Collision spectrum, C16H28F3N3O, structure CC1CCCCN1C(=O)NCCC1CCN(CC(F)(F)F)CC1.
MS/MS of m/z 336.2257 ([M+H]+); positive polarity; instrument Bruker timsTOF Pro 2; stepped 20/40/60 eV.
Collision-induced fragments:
strong (>30%): 100.113 126.092 237.121
medium (5-30%): 83.086 98.097 336.226
weak (<5%): 70.066 81.070 112.038 194.116
Ion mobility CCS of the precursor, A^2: 172.5
